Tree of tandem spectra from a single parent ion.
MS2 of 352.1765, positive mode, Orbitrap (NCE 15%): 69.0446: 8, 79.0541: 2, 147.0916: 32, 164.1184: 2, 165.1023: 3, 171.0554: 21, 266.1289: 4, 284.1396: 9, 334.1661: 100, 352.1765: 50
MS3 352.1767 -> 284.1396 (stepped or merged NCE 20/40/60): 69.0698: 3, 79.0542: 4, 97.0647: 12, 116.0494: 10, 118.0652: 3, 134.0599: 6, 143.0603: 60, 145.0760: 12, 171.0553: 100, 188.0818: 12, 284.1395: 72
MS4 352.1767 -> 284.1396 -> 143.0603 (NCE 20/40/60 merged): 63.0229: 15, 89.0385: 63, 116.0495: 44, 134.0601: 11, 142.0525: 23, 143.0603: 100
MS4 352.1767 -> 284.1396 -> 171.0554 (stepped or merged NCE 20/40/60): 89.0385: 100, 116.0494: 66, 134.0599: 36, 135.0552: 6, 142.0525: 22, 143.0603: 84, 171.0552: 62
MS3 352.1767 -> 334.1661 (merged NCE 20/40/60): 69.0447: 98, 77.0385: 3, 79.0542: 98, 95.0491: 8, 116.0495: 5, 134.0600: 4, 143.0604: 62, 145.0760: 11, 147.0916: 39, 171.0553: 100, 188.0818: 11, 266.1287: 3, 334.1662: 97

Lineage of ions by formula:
C19H22N5O2+ -(C3H4N2)-> C16H18N3O2+ -(C7H11NO2)-> C9H7N2+
C19H22N5O2+ -(C3H4N2)-> C16H18N3O2+ -(C6H11NO)-> C10H7N2O+
C19H22N5O2+ -(H2O)-> C19H20N5O+
{"adduct": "[M+H]+", "formula": "C19H21N5O2", "smiles": "O=C(NC1CC(Cn2cccn2)CC1O)c1cccc(-c2ccn[nH]2)c1"}
